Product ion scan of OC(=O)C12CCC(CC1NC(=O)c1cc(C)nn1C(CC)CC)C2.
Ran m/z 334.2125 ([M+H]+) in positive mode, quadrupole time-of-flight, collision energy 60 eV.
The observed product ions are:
109.0400;1000 = C5H5N2O+
108.0559;152 = C5H6N3+
93.0702;90 = C7H9+
67.0547;82 = C5H7+
73.0287;71 = C3H5O2+
91.0546;71 = C7H7+
77.0390;68 = C6H5+
110.0968;44 = C7H12N+
121.0657;36 = C8H9O+
139.0755;27 = C8H11O2+
Ion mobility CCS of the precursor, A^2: 184.7
